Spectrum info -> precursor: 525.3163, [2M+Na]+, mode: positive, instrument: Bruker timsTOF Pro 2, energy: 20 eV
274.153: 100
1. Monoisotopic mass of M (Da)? 251.1634
2. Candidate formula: C13H21N3O2
3. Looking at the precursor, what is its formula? C26H42N6NaO4+
4. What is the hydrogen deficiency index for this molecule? 5
